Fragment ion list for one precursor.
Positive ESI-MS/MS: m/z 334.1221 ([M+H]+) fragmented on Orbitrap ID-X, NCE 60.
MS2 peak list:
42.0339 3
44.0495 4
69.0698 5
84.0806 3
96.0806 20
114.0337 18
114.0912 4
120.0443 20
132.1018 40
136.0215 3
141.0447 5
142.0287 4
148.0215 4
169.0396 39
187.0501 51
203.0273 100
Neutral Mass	333.1147
Precursor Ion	C16H20N3O3S+
Fragments	203.0273 C10H7N2OS+; 132.1018 C6H14NO2+; 120.0443 C7H6NO+; 114.0912 C6H12NO+; 96.0806 C6H10N+; 69.0698 C5H9+; 44.0495 C2H6N+; 42.0339 C2H4N+
Formula	C16H19N3O3S
Rdbe	9
Groups	amide; alcohol; aniline nitrogen; benzene ring; pyrrolidine; thiazole
Smiles	O=C(c1ncsc1Nc1ccccc1)N1CC(CO)C(CO)C1
